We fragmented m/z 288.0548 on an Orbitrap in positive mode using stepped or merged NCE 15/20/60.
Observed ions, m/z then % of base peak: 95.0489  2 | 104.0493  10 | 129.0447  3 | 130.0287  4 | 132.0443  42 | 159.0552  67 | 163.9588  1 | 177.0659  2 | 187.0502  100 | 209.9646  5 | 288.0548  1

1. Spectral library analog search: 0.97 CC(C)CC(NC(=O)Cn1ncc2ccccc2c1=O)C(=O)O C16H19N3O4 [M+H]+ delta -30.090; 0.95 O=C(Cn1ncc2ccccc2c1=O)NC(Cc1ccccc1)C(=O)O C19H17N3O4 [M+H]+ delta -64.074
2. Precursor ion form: [M+H]+
3. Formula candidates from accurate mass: C12H9N5O2S (-0.6 ppm), C9H13ClF3N3S (+1.5 ppm), C9H7F2N5O4 (+3.2 ppm), C9H15F2NO3S2 (+4.8 ppm); 22 CHNOPSFCl formulas within 5 ppm
4. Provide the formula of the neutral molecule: C12H9N5O2S
5. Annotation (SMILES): O=C(Cn1ncc2ccccc2c1=O)Nc1nncs1
